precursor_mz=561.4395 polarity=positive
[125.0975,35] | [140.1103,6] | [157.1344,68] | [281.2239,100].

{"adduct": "[2M+H]+", "neutral_mass": "280.2151", "formula": "C16H28N2O2", "smiles": "CC1(C)C(C(=O)N2CCCC(CC(N)=O)CC2)C1(C)C", "name": "2-[1-(2,2,3,3-tetramethylcyclopropanecarbonyl)azepan-4-yl]acetamide", "instrument": "Bruker timsTOF Pro 2", "collision_energy": "40 eV", "ccs": "229.4"}
